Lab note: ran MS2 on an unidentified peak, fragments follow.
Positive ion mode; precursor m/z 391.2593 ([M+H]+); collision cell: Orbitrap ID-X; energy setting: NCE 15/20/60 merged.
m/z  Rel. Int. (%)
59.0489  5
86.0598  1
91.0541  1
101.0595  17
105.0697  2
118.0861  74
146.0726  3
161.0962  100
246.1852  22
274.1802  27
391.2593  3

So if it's [M+H]+, the molecule itself is 391.2593 - 1.0073 = 390.2520 Da.
Within 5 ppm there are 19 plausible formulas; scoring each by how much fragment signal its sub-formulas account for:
C22H34N2O4 +0.4 ppm, 100%
C15H34N8O2S -1.3 ppm, 50%
C16H35N6O3P +3.1 ppm, 50%
C15H31FN8O3 +4.4 ppm, 60%
Preferred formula C22H34N2O4 -- +0.4 ppm, RDBE 7, strongest fragment support.
Top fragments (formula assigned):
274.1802 C17H24NO2+, loss of C5H11NO2
246.1852 C16H24NO+, loss of C6H11NO3
161.0962 C11H13O+, loss of C11H22N2O3
118.0861 C5H12NO2+, loss of C17H23NO2
101.0595 C5H9O2+, loss of C17H26N2O2
Putative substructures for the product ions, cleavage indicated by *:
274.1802 *C(=O)C(CC(C)C)NC(=O)c1ccc(C(C)(C)C)cc1
246.1852 *C(CC(C)C)NC(=O)c1ccc(C(C)(C)C)cc1
161.0962 *C(=O)c1ccc(C(C)(C)C)cc1
118.0861 *NCCCC(=O)OC
The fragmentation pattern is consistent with COC(=O)CCCNC(=O)C(CC(C)C)NC(=O)c1ccc(C(C)(C)C)cc1, formula C22H34N2O4.
